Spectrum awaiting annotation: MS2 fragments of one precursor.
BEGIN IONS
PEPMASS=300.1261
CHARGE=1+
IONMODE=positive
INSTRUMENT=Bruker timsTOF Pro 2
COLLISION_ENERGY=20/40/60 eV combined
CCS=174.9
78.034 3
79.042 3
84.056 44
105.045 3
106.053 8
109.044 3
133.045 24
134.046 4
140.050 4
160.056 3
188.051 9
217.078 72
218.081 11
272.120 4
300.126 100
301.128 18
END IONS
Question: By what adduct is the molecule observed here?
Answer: [M+H]+
Question: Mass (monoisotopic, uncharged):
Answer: 299.1182
Question: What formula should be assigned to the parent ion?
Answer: C15H15FN5O+
Question: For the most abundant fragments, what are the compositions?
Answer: 217.078 C12H10FN2O+, 188.051 C11H7FNO+, 84.056 C3H6N3+
Question: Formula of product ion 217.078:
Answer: C12H10FN2O+
Question: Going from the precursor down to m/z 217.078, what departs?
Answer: C3H5N3
Question: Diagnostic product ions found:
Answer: 109.044 = fluorobenzyl
Question: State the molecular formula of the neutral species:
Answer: C15H14FN5O
Question: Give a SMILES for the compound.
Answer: Cn1nncc1CNc1ccc(Oc2ccc(F)cc2)cn1
